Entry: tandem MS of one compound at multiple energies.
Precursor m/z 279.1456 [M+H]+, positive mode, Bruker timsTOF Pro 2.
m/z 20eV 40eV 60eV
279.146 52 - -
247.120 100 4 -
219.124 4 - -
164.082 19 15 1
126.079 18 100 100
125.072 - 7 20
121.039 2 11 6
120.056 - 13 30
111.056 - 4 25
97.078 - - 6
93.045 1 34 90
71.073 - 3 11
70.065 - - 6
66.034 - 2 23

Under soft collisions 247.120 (C12H15N4O2+) leads; under hard collisions 126.079 (C6H10N2O+) leads.
Question: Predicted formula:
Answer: C13H18N4O3
Question: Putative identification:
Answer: 1-(2-methoxyethyl)-4-(5-methylpyrazine-2-carbonyl)piperazin-2-one
Question: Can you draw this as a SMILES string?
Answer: COCCN1CCN(C(=O)c2cnc(C)cn2)CC1=O
